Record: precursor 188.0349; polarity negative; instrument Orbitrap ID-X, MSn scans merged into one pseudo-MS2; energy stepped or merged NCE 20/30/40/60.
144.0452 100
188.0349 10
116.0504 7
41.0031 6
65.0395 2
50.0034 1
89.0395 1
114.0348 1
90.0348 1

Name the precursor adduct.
[M-H]-
Candidate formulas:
C8H9F2NS (-1.1 ppm), C10H7NO3 (-2.2 ppm), C5H8ClN5O (+2.3 ppm), C5H7F4NO2 (+4.7 ppm)
Give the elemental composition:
C10H7NO3
Interpreted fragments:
144.0452 C9H6NO-, 116.0504 C8H6N-
Predicted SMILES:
O=C(O)c1ccc2cccnc2c1O
